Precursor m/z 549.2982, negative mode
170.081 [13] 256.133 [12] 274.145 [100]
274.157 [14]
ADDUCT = [2M-H]-
NEUTRAL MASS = 275.1521
FORMULA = C16H21NO3
SMILES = O=C(O)C1CCC(C(=O)NCCc2ccccc2)CC1
NAME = (1r,4r)-4-[(2-phenylethyl)carbamoyl]cyclohexane-1-carboxylic acid
INSTRUMENT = Bruker timsTOF Pro 2
COLLISION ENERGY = stepped 20/40/60 eV
CCS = 244.5
